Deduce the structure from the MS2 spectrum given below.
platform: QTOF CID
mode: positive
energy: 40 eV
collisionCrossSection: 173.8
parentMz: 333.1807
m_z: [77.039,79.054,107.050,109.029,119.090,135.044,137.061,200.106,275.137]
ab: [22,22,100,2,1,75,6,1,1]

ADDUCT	[M+H]+
FORMULA	C18H24N2O4
SMILES	C1(C2CCC(C(N)=O)O2)CCN(C(=O)c2ccoc2C2CC2)CC1
NAME	(2R,5S)-5-[1-(2-cyclopropylfuran-3-carbonyl)piperidin-4-yl]oxolane-2-carboxamide
